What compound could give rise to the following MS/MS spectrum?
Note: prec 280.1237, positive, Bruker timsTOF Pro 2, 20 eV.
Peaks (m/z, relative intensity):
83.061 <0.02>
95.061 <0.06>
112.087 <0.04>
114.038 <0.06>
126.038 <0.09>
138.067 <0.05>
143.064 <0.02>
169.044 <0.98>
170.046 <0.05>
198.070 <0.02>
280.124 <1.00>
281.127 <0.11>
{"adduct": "[M+H]+", "formula": "C12H17N5OS", "smiles": "Cc1nc(C)c(CNC(=O)NCc2cnn(C)c2)s1", "name": "3-[(2,4-dimethyl-1,3-thiazol-5-yl)methyl]-1-[(1-methyl-1H-pyrazol-4-yl)methyl]urea"}
